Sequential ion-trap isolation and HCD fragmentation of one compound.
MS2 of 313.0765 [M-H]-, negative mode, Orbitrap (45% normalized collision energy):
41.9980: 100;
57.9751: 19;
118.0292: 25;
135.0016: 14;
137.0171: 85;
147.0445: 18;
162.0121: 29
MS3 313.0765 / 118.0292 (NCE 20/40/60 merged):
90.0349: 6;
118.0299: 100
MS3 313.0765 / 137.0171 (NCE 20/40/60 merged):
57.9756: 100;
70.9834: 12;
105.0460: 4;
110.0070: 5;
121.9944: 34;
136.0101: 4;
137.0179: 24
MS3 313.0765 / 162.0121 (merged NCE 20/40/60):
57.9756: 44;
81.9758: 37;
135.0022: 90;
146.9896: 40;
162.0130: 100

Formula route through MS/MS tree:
C15H13N4O2S-, minus C8H9N3OS gives C7H4NO-
C15H13N4O2S-, minus C9H8N2O2 gives C6H5N2S-
C15H13N4O2S-, minus C8H9NO2 gives C7H4N3S-
What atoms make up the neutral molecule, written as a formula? C15H14N4O2S. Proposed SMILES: COc1cccc(C=NNC(=O)c2c(C)nc3sccn23)c1.
